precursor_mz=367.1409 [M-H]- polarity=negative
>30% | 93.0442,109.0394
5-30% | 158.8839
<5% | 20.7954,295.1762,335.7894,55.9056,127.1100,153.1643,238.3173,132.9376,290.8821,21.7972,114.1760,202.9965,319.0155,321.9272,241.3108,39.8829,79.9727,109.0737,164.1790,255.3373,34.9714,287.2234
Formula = C19H20N4O4
Smiles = Cc1nccc(C(=O)Nc2cccc(C(=O)N3CCCCC3C(=O)O)c2)n1
Instrument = Bruker timsTOF Pro 2
Collision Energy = 60 eV
Ccs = 198.9
